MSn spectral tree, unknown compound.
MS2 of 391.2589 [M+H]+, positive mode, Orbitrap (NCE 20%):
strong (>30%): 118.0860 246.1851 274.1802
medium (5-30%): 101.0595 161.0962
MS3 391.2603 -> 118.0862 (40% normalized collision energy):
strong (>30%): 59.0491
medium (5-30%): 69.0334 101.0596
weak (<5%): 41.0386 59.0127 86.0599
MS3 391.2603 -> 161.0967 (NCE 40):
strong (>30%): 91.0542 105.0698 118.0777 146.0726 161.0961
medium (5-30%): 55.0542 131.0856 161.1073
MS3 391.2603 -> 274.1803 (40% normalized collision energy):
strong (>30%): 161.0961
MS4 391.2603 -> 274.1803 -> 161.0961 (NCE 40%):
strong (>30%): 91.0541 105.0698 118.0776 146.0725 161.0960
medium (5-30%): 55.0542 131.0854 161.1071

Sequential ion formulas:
C22H35N2O4+ -(C17H23NO2)-> C5H12NO2+
C22H35N2O4+ -(C11H22N2O3)-> C11H13O+
C22H35N2O4+ -(C5H11NO2)-> C17H24NO2+ -(C6H11NO)-> C11H13O+
Candidate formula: C22H34N2O4. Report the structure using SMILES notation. COC(=O)CCCNC(=O)C(CC(C)C)NC(=O)c1ccc(C(C)(C)C)cc1.
